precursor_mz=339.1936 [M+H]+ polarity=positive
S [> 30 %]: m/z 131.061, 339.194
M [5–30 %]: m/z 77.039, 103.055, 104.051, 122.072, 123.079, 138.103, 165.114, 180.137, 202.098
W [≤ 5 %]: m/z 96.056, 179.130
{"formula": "C18H22N6O", "diagnostic_ions": "77.039 = phenyl", "smiles": "CC(C)c1nnc2n1CCN(C(=O)Cn1ncc3ccccc31)C2C", "instrument": "Bruker timsTOF Pro 2", "collision_energy": "20/40/60 eV combined", "ccs": "176.8"}
